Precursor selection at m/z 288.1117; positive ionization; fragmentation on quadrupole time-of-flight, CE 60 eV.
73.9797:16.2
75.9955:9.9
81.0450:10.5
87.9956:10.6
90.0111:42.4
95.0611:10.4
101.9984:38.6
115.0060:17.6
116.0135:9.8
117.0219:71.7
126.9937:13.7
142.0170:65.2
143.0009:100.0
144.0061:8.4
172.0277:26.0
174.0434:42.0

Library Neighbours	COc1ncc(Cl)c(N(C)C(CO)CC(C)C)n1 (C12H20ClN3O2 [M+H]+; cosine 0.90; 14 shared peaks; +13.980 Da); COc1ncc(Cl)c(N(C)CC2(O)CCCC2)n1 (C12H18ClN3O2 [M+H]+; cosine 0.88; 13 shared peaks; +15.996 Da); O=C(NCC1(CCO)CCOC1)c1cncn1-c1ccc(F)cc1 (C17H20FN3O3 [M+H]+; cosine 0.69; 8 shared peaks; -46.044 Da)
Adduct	[M+H]+
Candidate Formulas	C12H18ClN3O3 (+2.6 ppm), C10H14F5N3O (-4.5 ppm), C9H22ClN3O3S (-9.1 ppm), C11H15F2N5S (+9.8 ppm); 31 CHNOPSFCl formulas within 10 ppm
Formula	C12H18ClN3O3
Fragments	143.0009 C5H4ClN2O+, 142.0170 C5H5ClN3+, 117.0219 C4H6ClN2+
Smiles	COc1ncc(Cl)c(N(C)CC2(O)CCOCC2)n1
